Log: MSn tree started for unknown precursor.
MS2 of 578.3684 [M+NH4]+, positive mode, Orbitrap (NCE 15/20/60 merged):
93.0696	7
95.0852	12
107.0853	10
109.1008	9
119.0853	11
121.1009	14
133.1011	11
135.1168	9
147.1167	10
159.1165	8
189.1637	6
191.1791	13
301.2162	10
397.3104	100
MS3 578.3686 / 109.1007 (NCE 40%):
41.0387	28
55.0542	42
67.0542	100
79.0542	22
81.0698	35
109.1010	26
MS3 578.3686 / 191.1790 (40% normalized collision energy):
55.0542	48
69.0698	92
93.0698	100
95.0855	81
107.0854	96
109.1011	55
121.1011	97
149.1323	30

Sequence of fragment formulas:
C32H52NO8+, minus C24H39NO8 gives C8H13+
C32H52NO8+, minus C18H29NO8 gives C14H23+
1. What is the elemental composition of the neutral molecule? C32H48O8
2. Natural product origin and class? Terpenoids; Triterpenoids
3. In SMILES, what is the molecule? CC(=O)OC1CC2C3(C)CCC(OC(=O)CC(=O)O)C(C)(C)C3CCC2(C)C2(C)CCC(C3(C)CCC(=O)O3)C12
